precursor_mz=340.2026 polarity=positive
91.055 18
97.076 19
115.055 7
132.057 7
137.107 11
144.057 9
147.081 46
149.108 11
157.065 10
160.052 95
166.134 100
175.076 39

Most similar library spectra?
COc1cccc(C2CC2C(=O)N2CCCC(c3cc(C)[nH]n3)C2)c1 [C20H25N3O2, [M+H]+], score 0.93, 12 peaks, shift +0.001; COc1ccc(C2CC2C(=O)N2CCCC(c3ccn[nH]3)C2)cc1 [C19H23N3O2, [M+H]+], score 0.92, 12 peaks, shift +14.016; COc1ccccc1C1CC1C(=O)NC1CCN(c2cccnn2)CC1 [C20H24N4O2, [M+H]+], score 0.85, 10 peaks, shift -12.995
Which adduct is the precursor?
[M+H]+
Possible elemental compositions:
C20H25N3O2 (+1.9 ppm), C19H30ClNO2 (-3.5 ppm), C17H29ClF3N (+3.7 ppm), C13H22FN9O (+6.5 ppm), C25H25N (-10.0 ppm); 29 CHNOPSFCl formulas within 10 ppm
Give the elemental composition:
C20H25N3O2
Exercise: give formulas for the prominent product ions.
175.076 C11H11O2+, 166.134 C9H16N3+, 160.052 C8H6N3O+, 149.108 C9H13N2+, 147.081 C10H11O+, 137.107 C8H13N2+, 97.076 C5H9N2+, 91.055 C7H7+
Substructures:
amide; methoxy; benzene ring; piperidine; pyrazole
Identified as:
1-[2-(2-methoxyphenyl)cyclopropanecarbonyl]-3-(5-methyl-1H-pyrazol-3-yl)piperidine
Canonical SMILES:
COc1ccccc1C1CC1C(=O)N1CCCC(c2cc(C)[nH]n2)C1
Instrument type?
Bruker timsTOF Pro 2
Which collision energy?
40 eV
CCS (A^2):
187.5
